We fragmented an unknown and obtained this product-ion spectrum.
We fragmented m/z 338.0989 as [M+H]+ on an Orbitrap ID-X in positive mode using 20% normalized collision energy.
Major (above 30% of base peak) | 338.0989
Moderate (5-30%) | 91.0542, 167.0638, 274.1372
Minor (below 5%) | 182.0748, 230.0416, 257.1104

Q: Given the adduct [M+H]+, what is the neutral mass? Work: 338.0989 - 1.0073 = 337.0916 Da.
How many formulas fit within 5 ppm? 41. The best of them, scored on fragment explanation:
C14H21ClFNO3S +0.5 ppm, 100%
C15H19N3O2S2 -0.7 ppm, 100%
C13H21FNO4PS +1.0 ppm, 76%
C11H22ClF2NO4S -2.9 ppm, 65%
Coverage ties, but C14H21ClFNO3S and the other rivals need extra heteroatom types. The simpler C15H19N3O2S2 is right (-0.7 ppm; RDBE 8).
Annotated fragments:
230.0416 C8H12N3OS2+, loss of C7H8O
167.0638 C8H11N2S+, loss of C7H9NO2S
91.0542 C7H7+, loss of C8H13N3O2S2; benzyl/tropylium
Result: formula C15H19N3O2S2, SMILES O=S(=O)(Cc1ccccc1)NCC1CCCN1c1nccs1
